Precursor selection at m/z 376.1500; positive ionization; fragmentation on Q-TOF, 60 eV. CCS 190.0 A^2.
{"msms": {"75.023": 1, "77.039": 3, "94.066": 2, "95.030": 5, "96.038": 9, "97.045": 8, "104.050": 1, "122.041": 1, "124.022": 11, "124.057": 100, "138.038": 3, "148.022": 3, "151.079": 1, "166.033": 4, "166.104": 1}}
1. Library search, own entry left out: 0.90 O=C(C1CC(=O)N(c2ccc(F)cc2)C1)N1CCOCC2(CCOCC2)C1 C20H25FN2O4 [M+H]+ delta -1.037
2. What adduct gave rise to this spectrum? [M+H]+
3. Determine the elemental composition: C19H22FN3O2S
4. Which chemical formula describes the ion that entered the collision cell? C19H23FN3O2S+
5. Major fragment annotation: 124.057 C7H7FN+; 97.045 C6H6F+; 96.038 C6H5F+; 95.030 C6H4F+
6. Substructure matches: amide, aniline nitrogen, thioether, benzene ring, aryl fluoride
7. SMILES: CC(C)N(CC(=O)Nc1ccccc1SCC(N)=O)c1ccc(F)cc1
